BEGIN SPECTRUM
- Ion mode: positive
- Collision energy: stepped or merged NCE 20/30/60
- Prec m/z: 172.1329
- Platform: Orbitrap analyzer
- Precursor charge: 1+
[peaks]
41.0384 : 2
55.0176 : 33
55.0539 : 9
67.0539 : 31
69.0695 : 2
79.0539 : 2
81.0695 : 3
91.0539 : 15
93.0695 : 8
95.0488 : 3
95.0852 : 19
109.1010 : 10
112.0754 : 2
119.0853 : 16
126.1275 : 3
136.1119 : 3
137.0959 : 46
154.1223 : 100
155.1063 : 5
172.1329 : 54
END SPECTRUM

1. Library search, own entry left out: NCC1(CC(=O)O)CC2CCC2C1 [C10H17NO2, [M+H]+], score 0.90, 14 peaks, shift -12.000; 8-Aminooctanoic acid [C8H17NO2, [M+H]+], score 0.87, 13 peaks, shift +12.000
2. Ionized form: [M+H]+
3. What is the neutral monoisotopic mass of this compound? 171.1259
4. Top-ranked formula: C9H17NO2
5. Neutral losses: H2O (water) to 154.1223
6. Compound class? Organic acids and derivatives > Carboxylic acids and derivatives > Amino acids, peptides, and analogues
7. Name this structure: gabapentin
8. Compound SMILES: NCC1(CC(=O)O)CCCCC1
